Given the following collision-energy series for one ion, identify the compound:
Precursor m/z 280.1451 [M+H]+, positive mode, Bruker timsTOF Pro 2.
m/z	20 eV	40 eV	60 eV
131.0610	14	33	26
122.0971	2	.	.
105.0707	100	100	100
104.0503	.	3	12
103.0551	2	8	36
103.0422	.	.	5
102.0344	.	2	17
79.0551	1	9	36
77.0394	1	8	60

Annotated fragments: 131.0610 C8H7N2+, 105.0707 C8H9+, 104.0503 C7H6N+, 103.0551 C8H7+, 102.0344 C7H4N+, 79.0551 C6H7+, 77.0394 C6H5+. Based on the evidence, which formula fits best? C17H17N3O. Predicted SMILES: Cc1cccc(CNC(=O)CNc2ccc(C#N)cc2)c1.
